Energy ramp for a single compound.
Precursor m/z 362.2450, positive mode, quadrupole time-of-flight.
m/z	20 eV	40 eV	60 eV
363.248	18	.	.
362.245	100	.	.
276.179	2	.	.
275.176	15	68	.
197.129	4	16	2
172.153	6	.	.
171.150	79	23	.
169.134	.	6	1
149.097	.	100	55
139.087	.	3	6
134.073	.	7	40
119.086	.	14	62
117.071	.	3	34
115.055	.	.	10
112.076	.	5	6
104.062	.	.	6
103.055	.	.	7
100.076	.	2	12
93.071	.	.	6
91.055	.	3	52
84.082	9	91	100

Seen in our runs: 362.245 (C20H32N3O3+) tops the low-energy scan, 84.082 (C5H10N+) tops the high-energy scan.
- Ion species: [M+H]+
- What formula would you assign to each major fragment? 275.176 C16H23N2O2+, 197.129 C10H17N2O2+, 171.150 C9H19N2O+, 149.097 C10H13O+, 134.073 C7H8N3+, 119.086 C9H11+, 117.071 C9H9+, 100.076 C5H10NO+
- MolecularFormula: C20H31N3O3
- Proposed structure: COc1ccc(C)cc1CCNC(=O)N1CCCC1CN1CCOCC1
